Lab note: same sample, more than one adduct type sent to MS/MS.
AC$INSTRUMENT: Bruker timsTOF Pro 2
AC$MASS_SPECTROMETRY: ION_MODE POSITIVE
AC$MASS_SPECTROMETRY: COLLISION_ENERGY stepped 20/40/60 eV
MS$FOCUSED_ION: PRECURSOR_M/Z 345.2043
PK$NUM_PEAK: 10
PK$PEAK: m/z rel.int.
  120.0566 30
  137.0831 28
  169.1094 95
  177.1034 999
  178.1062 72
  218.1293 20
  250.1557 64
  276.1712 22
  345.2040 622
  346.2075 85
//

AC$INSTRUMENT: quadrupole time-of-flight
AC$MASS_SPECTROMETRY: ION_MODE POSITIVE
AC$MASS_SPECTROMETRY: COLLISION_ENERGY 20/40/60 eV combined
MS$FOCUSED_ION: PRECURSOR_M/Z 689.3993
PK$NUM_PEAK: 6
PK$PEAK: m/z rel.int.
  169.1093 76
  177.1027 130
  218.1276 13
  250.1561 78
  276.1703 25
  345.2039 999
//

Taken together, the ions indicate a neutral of 344.1970 from 345.2043 as [M+H]+; 344.1960 from 689.3993 as [2M+H]+.
formula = C17H24N6O2
fragments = from the [2M+H]+ precursor, 345.2039 C17H25N6O2+, 250.1561 C13H20N3O2+, 177.1027 C10H13N2O+, 169.1093 C7H13N4O+
smiles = n1cn[nH]c1C1CC(OC)CN1C(=O)c1cc(C2CCCCC2)n[nH]1
name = 5-[(2S,4R)-1-(3-cyclohexyl-1H-pyrazole-5-carbonyl)-4-methoxypyrrolidin-2-yl]-1H-1,2,4-triazole
